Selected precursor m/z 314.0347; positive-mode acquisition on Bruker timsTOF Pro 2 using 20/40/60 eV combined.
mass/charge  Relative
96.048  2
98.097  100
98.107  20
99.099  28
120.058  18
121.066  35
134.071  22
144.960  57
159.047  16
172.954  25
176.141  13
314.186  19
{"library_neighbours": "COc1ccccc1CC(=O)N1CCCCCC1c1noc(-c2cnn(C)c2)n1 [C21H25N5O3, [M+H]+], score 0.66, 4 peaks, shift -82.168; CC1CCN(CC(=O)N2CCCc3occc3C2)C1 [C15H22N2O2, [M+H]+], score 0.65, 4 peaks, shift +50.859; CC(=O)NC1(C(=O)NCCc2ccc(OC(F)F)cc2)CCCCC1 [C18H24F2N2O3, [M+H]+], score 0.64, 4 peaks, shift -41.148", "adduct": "[M+H-NH3]+", "neutral_mass": "330.0538", "formula": "C14H16Cl2N2O3", "smiles": "COCC1(C(N)=O)CCCN1C(=O)c1cc(Cl)ccc1Cl"}
